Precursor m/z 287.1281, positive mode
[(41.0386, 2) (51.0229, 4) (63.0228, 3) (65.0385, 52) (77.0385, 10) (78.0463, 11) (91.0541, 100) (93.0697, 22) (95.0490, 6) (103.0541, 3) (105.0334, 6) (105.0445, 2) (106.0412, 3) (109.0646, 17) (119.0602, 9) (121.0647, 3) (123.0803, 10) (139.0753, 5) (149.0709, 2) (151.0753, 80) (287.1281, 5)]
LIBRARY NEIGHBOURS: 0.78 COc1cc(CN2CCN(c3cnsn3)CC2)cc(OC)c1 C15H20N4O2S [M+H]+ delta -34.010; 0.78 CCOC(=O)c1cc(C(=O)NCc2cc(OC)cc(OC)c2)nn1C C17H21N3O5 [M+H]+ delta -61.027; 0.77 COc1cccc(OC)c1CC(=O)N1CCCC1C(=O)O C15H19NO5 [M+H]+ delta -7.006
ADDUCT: [M+H]+
NEUTRAL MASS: 286.1205
FORMULA: C17H18O4
FRAGMENTS: 151.0753 C9H11O2+; 109.0646 C7H9O+; 93.0697 C7H9+; 91.0541 C7H7+; 65.0385 C5H5+
DIAGNOSTIC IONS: 105.0334 = benzoyl; 91.0541 = benzyl/tropylium; 77.0385 = phenyl
CLASS: Linear 1,3-diarylpropanoids
SMILES: COc1cccc(OC)c1CCC(=O)c1ccc(O)cc1
NAME: Cochinchinenin A
INSTRUMENT: Orbitrap ID-X, MSn scans merged into one pseudo-MS2
COLLISION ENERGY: NCE 15/20/40/60 merged
